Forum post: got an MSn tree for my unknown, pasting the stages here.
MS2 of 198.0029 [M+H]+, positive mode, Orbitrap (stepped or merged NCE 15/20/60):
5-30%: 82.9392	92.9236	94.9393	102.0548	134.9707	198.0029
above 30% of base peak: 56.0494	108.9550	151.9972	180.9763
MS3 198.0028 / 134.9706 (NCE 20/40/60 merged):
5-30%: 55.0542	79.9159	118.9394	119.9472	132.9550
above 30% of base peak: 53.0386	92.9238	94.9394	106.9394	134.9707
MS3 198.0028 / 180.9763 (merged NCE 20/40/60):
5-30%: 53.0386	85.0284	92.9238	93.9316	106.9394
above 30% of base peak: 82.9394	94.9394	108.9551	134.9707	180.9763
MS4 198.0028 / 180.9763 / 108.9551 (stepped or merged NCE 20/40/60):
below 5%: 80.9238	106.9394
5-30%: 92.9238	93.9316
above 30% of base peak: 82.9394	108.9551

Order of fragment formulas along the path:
C5H12NO2Se+, minus CH5NO2 gives C4H7Se+
C5H12NO2Se+, minus H3N gives C5H9O2Se+, minus C3H4O2 gives C2H5Se+
formula: C5H11NO2Se
np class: Amino acids and Peptides; Small peptides
smiles: C[Se]CCC(N)C(=O)O
name: L-selenomethionine
